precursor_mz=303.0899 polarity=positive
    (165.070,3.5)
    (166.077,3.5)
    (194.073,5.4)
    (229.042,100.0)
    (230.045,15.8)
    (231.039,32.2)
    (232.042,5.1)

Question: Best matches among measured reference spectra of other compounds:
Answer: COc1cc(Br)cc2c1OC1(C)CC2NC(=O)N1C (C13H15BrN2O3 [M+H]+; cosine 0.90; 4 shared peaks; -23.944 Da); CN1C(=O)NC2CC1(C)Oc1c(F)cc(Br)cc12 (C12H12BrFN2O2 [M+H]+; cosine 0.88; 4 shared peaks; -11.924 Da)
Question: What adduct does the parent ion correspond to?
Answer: [M+H]+
Question: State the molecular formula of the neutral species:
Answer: C16H15ClN2O2
Question: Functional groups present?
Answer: urea, benzene ring, aryl chloride
Question: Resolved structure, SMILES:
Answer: CN1C(=O)NC2CC1(C)Oc1c2cc(Cl)c2ccccc12
Question: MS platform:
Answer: Bruker timsTOF Pro 2
Question: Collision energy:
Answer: 40 eV
Question: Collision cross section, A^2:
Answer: 168.8
